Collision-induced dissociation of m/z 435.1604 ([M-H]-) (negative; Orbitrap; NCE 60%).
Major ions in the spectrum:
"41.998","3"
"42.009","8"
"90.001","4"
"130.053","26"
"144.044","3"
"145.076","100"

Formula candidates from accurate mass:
C22H24N6O2S (-1.1 ppm), C16H26ClF5N4O2 (+2.8 ppm), C13H33ClN6O4S2 (-3.8 ppm); 109 CHNOPSFCl formulas within 5 ppm
What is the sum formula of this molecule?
C22H24N6O2S
What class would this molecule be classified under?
Tetrazoles
Deduced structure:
CCc1ccccc1-n1nnnc1SCC(=O)NCCc1c[nH]c2cc(OC)ccc12
